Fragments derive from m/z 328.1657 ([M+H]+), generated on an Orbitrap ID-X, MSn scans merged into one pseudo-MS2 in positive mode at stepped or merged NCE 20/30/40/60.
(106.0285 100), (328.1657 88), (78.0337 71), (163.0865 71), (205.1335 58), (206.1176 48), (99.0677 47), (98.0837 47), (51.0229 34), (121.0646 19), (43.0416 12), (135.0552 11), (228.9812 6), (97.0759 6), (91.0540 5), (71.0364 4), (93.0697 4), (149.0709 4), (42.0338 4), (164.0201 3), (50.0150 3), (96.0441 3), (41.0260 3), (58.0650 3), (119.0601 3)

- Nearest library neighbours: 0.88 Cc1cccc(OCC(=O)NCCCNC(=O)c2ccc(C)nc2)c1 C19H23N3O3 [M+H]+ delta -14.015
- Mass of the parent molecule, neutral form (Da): 327.1583
- Molecular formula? C18H21N3O3
- Propose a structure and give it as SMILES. Cc1ccc(OCC(=O)NCCCNC(=O)c2cccnc2)cc1
